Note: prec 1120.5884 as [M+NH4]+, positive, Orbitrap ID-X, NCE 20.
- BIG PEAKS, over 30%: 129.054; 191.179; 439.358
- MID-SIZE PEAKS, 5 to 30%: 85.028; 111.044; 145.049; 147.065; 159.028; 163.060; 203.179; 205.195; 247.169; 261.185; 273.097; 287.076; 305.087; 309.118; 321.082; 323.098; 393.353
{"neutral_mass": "1102.5560", "precursor_ion": "C54H90NO23+", "fragments": "163.060 C6H11O5+, 159.028 C6H7O5+, 147.065 C6H11O4+, 145.049 C6H9O4+, 129.054 C6H9O3+, 111.044 C6H7O2+, 85.028 C4H5O2+", "formula": "C54H86O23", "rdbe": "12", "class": "Lipids and lipid-like molecules > Prenol lipids > Terpene glycosides", "np_class": "Terpenoids; Triterpenoids", "groups": "carboxylic acid, ester, alcohol, glycoside", "smiles": "CC1OC(OC2C(C(=O)O)OC(OC3CCC4(C)C(CCC5(C)C4CC=C4C6CC(C)(C)CCC6(C(=O)OC6OC(CO)C(O)C(O)C6O)CCC45C)C3(C)C)C(OC3OC(CO)C(O)C(O)C3O)C2O)C(O)C(O)C1O"}
